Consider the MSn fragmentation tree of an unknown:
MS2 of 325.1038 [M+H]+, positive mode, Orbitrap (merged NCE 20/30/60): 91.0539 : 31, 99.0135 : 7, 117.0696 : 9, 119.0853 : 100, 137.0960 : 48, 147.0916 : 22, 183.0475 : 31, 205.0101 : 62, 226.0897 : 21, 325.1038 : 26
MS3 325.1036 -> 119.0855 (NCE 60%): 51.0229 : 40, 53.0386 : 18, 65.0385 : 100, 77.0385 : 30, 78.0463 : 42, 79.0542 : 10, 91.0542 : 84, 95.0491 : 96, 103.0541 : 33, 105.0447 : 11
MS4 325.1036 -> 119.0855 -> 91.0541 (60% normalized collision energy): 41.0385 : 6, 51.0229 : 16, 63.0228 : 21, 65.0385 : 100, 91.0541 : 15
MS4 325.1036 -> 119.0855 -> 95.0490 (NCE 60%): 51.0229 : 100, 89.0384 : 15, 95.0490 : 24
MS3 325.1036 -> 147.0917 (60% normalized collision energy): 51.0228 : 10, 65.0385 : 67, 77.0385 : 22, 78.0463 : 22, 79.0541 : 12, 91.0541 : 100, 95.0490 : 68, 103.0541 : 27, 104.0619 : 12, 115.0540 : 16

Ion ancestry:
C15H21N2O2S2+ -(C6H10N2O2S2)-> C9H11+ -(C2H4)-> C7H7+
Question: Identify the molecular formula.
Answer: C15H20N2O2S2
Question: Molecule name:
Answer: N,2,4,6-tetramethyl-N-[2-(1,3-thiazol-2-yl)ethyl]benzene-1-sulfonamide
Question: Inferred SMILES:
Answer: c1c(C)cc(C)c(S(=O)(=O)N(C)CCc2nccs2)c1C
